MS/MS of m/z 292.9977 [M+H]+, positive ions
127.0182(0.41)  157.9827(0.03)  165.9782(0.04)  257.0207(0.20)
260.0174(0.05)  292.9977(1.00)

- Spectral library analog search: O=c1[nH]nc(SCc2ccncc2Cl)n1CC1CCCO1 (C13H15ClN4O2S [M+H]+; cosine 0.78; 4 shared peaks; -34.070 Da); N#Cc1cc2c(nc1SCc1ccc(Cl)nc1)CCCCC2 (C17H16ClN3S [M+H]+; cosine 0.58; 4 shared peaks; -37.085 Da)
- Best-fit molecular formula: C13H9ClN2S2
- Which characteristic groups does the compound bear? aniline nitrogen, benzene ring, thiazole, aryl chloride
- Structure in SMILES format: Nc1ccc(Sc2nc3ccccc3s2)c(Cl)c1
- Which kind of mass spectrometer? Orbitrap ID-X
- CE: NCE 20%
